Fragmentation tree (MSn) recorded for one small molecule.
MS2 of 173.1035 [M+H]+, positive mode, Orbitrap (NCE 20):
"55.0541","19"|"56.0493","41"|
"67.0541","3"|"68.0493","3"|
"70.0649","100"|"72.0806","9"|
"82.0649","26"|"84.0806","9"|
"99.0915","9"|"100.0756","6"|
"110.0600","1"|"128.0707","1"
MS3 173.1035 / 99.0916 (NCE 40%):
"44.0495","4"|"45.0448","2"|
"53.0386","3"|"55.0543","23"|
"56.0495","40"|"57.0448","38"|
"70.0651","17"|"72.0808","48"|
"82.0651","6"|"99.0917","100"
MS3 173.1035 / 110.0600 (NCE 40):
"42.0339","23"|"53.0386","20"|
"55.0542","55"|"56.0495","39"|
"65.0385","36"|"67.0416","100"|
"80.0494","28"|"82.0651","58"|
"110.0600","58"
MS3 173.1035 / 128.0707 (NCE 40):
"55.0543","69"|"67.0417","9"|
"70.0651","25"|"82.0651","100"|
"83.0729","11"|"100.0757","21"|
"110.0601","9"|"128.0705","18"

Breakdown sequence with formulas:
C6H13N4O2+, minus H5N3O gives C6H8NO+
C6H13N4O2+, minus H3N3 gives C6H10NO2+
FORMULA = C6H12N4O2
SMILES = [N-]=[N+]=NCCCCC(N)C(=O)O
NAME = azidonorleucine
